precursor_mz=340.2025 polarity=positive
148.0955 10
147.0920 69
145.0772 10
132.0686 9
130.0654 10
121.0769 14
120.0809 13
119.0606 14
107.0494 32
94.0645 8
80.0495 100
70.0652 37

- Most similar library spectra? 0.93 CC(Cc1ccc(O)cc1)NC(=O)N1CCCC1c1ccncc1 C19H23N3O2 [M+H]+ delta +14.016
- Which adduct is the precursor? [M+H]+
- What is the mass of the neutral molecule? 339.1947
- Based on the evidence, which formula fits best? C20H25N3O2
- Are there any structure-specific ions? 107.0494 = hydroxybenzyl; 70.0652 = pyrrolinium (proline/pyrrolidine immonium)
- What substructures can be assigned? phenol, urea, benzene ring, pyridine, pyrrolidine
- Elucidated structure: CC(CCc1ccc(O)cc1)NC(=O)N1CCCC1c1ccncc1
- Which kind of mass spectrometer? Bruker timsTOF Pro 2
- Which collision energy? 60 eV
- Collision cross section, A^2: 178.8
